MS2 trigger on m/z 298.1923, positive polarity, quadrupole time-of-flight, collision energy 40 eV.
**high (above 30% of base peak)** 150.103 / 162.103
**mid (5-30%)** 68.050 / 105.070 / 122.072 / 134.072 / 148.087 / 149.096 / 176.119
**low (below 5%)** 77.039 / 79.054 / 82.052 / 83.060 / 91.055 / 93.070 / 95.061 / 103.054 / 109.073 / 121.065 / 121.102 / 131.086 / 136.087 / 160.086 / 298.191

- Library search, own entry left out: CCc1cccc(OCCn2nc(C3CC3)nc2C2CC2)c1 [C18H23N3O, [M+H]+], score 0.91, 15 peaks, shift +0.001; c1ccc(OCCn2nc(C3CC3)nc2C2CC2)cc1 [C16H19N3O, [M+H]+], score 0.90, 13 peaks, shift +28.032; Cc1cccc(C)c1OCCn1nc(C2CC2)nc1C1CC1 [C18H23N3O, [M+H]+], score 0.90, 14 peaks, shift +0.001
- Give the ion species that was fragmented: [M+H]+
- Formulas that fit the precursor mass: C18H23N3O (+3.1 ppm), C8H21F2N9O (+4.4 ppm), C12H25F2N3O3 (-4.6 ppm), C13H23F4N3 (+7.4 ppm), C11H20FN9 (+8.3 ppm); 14 CHNOPSFCl formulas within 10 ppm
- Determine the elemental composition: C18H23N3O
- Which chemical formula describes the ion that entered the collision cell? C18H24N3O+
- Name: 3,5-dicyclopropyl-1-[2-(2,5-dimethylphenoxy)ethyl]-1H-1,2,4-triazole
- Compound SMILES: c1(C)ccc(C)cc1OCCn1nc(C2CC2)nc1C1CC1
